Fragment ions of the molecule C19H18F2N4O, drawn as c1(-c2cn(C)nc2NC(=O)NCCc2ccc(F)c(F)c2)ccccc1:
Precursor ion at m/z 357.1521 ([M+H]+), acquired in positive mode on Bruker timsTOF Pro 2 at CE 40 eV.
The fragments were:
{"mass": [121.045, 130.066, 132.081, 141.052, 157.076, 174.103, 182.072, 200.082],
 "height": [0.08, 0.07, 0.05, 1.00, 0.09, 0.10, 0.13, 0.70],
 "assignment": ["C8H6F+", "", "", "C8H7F2+", "C10H9N2+", "C10H12N3+", "C11H8N3+", "C11H10N3O+"]}
